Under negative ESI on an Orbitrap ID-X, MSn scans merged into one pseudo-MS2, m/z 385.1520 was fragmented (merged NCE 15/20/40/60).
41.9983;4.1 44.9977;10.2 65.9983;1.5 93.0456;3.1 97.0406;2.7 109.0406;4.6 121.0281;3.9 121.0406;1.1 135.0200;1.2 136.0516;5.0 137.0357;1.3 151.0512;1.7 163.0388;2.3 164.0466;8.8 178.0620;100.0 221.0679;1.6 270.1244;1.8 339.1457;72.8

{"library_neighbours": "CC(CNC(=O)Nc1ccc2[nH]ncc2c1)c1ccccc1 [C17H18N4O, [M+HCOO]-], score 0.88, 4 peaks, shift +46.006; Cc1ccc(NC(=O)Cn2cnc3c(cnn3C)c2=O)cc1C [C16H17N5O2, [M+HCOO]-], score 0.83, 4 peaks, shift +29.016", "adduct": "[M+HCOO]-", "neutral_mass": "340.1535", "formula": "C18H20N4O3", "fragments": "339.1457 C18H19N4O3-; 178.0620 C8H8N3O2-; 164.0466 C7H6N3O2-; 136.0516 C6H6N3O-; 41.9983 CNO-", "neutral_losses": "CH2O2 (formic acid from the adduct) to 339.1457", "groups": "amide; benzene ring; pyrimidine", "smiles": "c1cc(CCNC(=O)Cn2c(C)nc3onc(C)c3c2=O)ccc1C", "name": "2-{3,6-DIMETHYL-4-OXO-4H,5H-[1,2]OXAZOLO[5,4-D]PYRIMIDIN-5-YL}-N-[2-(4-METHYLPHENYL)ETHYL]ACETAMIDE"}
